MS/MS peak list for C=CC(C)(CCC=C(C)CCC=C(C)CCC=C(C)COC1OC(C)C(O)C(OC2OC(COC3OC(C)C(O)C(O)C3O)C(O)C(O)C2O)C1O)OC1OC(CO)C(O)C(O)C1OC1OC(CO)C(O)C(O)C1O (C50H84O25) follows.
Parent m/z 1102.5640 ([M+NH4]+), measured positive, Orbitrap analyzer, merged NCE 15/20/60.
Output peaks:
m/z 71.049 : 23, 83.049 : 11, 85.028 : 42, 105.070 : 13, 111.044 : 15, 129.054 : 50, 145.050 : 10, 147.065 : 33, 163.060 : 11, 239.092 : 22, 255.086 : 10, 257.102 : 14, 271.242 : 56, 273.097 : 30, 275.113 : 11, 293.124 : 100, 309.119 : 67, 399.290 : 10, 417.301 : 16, 455.178 : 11.
